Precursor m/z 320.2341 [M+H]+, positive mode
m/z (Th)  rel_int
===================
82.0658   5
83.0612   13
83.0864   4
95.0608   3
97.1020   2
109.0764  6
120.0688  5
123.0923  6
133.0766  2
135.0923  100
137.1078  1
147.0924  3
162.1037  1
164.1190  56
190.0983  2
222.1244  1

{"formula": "C18H29N3O2", "rdbe": "6", "smiles": "COC1(c2nccn2C)CCN(C(=O)CC(C)(C)C2CC2)CC1", "instrument": "Bruker timsTOF Pro 2", "collision_energy": "40 eV", "ccs": "175.9"}
